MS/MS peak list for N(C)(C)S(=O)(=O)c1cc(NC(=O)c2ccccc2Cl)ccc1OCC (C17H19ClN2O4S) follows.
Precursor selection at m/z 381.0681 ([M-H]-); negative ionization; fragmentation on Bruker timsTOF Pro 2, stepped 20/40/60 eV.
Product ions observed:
strong, above 30% of base peak: m/z 134.025,241.030,245.026,352.029 [C15H13ClN2O4S-],381.069 [C17H18ClN2O4S-]
medium, 5-30%: m/z 133.017,149.012,209.048,260.013,308.988
weak, below 5%: m/z 106.030,181.993,196.979
CCS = 190.5
